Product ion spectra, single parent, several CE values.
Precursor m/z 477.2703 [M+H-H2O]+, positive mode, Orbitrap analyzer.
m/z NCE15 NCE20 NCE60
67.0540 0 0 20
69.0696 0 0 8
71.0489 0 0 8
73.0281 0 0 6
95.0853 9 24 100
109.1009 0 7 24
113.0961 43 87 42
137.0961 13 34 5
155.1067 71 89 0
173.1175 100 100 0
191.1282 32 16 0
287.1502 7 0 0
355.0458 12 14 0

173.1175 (C9H17O3+) rules the low-energy spectrum, and 95.0853 (C7H11+) rules the high-energy one.
FRAGMENTS: 191.1282 C9H19O4+, 173.1175 C9H17O3+, 155.1067 C9H15O2+, 137.0961 C9H13O+, 113.0961 C7H13O+, 109.1009 C8H13+, 95.0853 C7H11+, 67.0540 C5H7+
FORMULA: C23H42O11
SMILES: CCC(C)C(CC(O)CC(=O)O)OC(=O)CC(O)CC(OC1OC(CO)C(O)C1O)C(C)CC
